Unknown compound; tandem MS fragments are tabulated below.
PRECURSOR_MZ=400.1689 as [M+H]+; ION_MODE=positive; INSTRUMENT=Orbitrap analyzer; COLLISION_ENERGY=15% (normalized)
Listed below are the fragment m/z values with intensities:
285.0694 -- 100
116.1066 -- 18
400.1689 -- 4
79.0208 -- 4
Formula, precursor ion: C21H26N3O3S+
Give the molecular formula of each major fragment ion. 285.0694 C15H13N2O2S+; 116.1066 C6H14NO+
Proposed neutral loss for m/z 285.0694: C6H13NO
Assigned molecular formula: C21H25N3O3S
Best-matching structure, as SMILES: O=C(Nc1sc2c(c1C(=O)NC1CCC(O)CC1)CCCC2)c1cccnc1
